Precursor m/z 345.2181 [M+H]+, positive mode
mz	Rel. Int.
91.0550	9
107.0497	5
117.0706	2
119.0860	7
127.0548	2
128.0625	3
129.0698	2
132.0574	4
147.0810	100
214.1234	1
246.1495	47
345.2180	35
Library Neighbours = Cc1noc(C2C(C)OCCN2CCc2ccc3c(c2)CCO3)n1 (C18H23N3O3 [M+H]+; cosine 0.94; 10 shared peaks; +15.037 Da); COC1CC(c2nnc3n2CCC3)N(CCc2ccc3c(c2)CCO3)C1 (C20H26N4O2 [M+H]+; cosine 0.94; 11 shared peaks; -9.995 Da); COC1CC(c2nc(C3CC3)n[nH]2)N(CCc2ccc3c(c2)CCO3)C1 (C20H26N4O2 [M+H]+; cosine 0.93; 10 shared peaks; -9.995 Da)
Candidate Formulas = C18H33O4P (-2.4 ppm), C20H28N2O3 (+2.4 ppm), C15H29ClN6O (+4.9 ppm); 26 CHNOPSFCl formulas within 10 ppm
Formula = C20H28N2O3
Fragments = 246.1495 C15H20NO2+, 147.0810 C10H11O+, 132.0574 C9H8O+, 128.0625 C10H8+, 119.0860 C9H11+, 107.0497 C7H7O+, 91.0550 C7H7+
Smiles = COC1CC(C(=O)N2CCCC2)N(CCc2ccc3c(c2)CCO3)C1
Instrument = Bruker timsTOF Pro 2
Collision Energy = 20/40/60 eV combined
Ccs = 181.3
